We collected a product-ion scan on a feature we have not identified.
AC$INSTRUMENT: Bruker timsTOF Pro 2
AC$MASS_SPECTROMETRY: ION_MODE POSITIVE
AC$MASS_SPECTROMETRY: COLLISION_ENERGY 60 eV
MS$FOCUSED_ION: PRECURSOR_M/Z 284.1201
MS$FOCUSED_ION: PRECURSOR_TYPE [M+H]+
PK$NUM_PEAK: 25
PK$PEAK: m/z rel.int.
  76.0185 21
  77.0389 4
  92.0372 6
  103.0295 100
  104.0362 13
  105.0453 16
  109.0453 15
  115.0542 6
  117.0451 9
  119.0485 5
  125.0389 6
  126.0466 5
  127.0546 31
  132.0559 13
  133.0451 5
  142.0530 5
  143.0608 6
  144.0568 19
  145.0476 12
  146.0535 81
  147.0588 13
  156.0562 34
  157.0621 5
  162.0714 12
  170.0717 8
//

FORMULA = C16H14FN3O
GROUPS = alcohol, aniline nitrogen, nitrile, benzene ring, pyridine, pyrrolidine, aryl fluoride
SMILES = c1(C2CC(O)CN2c2ccc(C#N)cn2)ccc(F)cc1
